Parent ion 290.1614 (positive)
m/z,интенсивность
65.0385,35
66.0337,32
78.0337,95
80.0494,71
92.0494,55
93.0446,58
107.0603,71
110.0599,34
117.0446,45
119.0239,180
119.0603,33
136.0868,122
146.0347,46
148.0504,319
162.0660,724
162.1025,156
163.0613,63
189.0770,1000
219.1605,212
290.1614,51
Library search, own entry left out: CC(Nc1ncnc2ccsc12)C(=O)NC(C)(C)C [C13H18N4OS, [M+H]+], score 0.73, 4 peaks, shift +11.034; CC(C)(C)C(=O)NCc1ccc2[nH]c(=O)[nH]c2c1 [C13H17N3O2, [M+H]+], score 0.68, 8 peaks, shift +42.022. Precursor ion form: [M+H]+. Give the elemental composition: C14H19N5O2. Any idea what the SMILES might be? COCCN1CCN(c2nccc3c(=O)[nH]cnc23)CC1. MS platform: Orbitrap ID-X, MSn scans merged into one pseudo-MS2. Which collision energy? merged NCE 20/30/40/60.
